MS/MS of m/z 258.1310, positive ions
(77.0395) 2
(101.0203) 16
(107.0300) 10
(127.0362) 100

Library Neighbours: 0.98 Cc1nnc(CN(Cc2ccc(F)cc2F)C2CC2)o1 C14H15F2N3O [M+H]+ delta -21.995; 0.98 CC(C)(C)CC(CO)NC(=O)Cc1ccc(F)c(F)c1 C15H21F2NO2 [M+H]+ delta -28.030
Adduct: [M+H]+
Neutral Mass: 257.1227
Formula: C13H17F2NO2
Fragments: 127.0362 C7H5F2+
Smiles: CC(C)C(O)CNC(=O)Cc1ccc(F)cc1F
Instrument: Bruker timsTOF Pro 2
Collision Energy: 60 eV
